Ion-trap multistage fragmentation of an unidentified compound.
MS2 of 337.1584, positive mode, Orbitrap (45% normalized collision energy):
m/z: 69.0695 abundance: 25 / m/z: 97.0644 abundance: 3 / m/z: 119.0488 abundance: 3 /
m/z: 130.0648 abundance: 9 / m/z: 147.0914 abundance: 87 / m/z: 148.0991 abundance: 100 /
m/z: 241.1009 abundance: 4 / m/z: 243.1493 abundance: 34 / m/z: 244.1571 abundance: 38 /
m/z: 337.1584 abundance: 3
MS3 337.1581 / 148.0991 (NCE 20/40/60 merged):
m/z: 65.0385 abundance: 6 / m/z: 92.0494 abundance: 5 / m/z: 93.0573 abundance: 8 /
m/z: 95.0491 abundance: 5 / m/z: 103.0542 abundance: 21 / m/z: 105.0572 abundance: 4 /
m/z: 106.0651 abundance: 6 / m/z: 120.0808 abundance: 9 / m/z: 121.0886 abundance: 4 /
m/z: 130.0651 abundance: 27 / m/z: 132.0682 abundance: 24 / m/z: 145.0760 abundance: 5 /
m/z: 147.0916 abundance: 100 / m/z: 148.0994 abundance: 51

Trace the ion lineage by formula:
C17H25N2O3S+, minus C8H13O3S gives C9H12N2+
ADDUCT	[M+H]+
FORMULA	C17H24N2O3S
SMILES	CCS(=O)(=O)N1CCCc2ccc(NC(=O)C3CCCC3)cc21
